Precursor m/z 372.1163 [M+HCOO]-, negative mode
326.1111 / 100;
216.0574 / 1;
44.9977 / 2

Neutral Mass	327.1183
Formula	C18H15F2N3O
Fragments	326.1111 C18H14F2N3O-
Smiles	O=C(NCc1ccc(-n2ccnc2)c(F)c1)c1cc(F)ccc1C
Instrument	Orbitrap ID-X
Collision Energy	20% (normalized)
